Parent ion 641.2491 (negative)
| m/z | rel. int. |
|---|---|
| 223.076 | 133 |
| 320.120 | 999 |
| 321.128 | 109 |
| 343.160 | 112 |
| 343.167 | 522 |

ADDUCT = [2M-H]-
NEUTRAL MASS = 321.1289
FORMULA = C16H17F2N3O2
SMILES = Cc1nc2cc(C(=O)N(CC(F)F)C3CCC3)ccc2c(=O)[nH]1
NAME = N-cyclobutyl-N-(2,2-difluoroethyl)-2-methyl-4-oxo-3,4-dihydroquinazoline-7-carboxamide
INSTRUMENT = Bruker timsTOF Pro 2
COLLISION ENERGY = 40 eV
CCS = 243.0
